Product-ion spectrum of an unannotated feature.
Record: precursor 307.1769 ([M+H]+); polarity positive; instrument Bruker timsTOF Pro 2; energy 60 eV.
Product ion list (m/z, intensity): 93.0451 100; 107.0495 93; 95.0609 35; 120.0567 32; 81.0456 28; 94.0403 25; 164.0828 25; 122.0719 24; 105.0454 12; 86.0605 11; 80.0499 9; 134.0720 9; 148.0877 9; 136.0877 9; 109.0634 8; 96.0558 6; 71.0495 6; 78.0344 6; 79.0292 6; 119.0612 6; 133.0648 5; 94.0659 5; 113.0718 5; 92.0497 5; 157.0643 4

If [M+H]+ is correct, the neutral compound is 307.1769 - 1.0073 = 306.1696 Da.
My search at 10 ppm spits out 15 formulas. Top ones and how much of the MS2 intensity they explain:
C15H22N4O3 +1.4 ppm, 97%
C9H23N8O2P +4.8 ppm, 85%
C13H21F3N4O +9.4 ppm, 76%
Best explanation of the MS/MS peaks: C15H22N4O3 (+1.4 ppm, RDBE 7).
Key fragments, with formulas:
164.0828 C8H10N3O+, loss of C7H13NO2
122.0719 C6H8N3+, loss of C9H15NO3
120.0567 C6H6N3+, loss of C9H17NO3
94.0403 C4H4N3+, loss of C11H19NO3
81.0456 C4H5N2+, loss of C11H18N2O3
Suggested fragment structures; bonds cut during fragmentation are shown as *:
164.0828 *c1ccnc(N2CCOCC2)n1
81.0456 *c1ccnc(*)n1
All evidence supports C15H22N4O3 with the connectivity CCOC1(C)CC1NC(=O)c1ccnc(N2CCOCC2)n1.
